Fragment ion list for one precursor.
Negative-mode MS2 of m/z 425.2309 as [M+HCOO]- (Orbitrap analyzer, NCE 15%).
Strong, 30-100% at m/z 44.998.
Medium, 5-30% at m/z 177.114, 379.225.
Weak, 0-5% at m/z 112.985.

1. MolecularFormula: C21H28N6O
2. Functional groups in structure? aniline nitrogen; urea; benzene ring; piperidine; piperazine; pyrimidine
3. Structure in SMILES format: Cc1nccc(N2CCN(C(=O)NC3CCCN(c4ccccc4)C3)CC2)n1
